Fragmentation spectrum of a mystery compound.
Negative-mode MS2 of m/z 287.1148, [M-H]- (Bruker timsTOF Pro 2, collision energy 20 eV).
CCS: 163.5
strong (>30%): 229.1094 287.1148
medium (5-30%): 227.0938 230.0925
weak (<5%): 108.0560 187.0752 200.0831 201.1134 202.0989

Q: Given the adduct [M-H]-, what is the neutral mass? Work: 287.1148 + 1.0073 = 288.1221 Da.
Exam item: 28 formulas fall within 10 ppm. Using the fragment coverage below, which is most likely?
C14H16N4O3 -0.6 ppm, 100%
C9H17ClN8O +2.4 ppm, 99%
C8H17N8O2P +3.0 ppm, 100%
C10H12N10O +8.8 ppm, 99%
Tie-break: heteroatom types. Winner C14H16N4O3 (-0.6 ppm, RDBE 9); runner-up C8H17N8O2P needs more element kinds.
Breaking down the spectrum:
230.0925 C12H12N3O2-, loss of C2H3NO
229.1094 C12H13N4O-, loss of C2H2O2
227.0938 C12H11N4O-, loss of C2H4O2
Taken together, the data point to O(CC(N)=O)c1cccc(C(=O)N(C)c2cnn(C)c2)c1 (C14H16N4O3).
